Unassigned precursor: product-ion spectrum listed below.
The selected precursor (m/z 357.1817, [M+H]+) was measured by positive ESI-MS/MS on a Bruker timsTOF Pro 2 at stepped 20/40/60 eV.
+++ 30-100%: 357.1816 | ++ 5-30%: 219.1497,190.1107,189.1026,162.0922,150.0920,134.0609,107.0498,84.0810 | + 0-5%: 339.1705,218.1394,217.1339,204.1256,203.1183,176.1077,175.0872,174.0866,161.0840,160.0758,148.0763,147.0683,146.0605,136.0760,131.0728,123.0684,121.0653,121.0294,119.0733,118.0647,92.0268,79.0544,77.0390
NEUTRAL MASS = 356.1736
PRECURSOR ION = C20H25N2O4+
FRAGMENTS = 219.1497 C13H19N2O+; 190.1107 C11H14N2O+; 162.0922 C10H12NO+; 134.0609 C8H8NO+; 84.0810 C5H10N+
DIAGNOSTIC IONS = 77.0390 = phenyl
FORMULA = C20H24N2O4
RDBE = 10
GROUPS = carboxylic acid; methoxy; tertiary amine; aniline nitrogen; benzene ring; piperazine
SMILES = COc1cccc(N2CCN(CCOc3ccccc3C(=O)O)CC2)c1
NAME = 2-{2-[4-(3-methoxyphenyl)piperazin-1-yl]ethoxy}benzoic acid
